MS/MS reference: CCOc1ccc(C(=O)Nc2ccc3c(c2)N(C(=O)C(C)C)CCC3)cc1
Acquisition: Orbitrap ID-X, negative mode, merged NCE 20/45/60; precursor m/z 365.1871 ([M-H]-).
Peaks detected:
minor: m/z 41.9980 / 92.0259 / 222.0922 / 264.0900 / 267.1125 / 292.1335 / 295.1451
intermediate: m/z 93.0340 / 265.0978 / 336.1474
dominant: m/z 335.1400 / 365.1870
